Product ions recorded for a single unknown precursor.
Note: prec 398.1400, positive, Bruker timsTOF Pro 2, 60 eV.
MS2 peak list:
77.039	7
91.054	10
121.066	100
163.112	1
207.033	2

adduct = [M+Na]+
formula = C20H25NO4S
smiles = CCCOc1ccc(CNC(=O)c2ccccc2S(=O)(=O)CC)c(C)c1
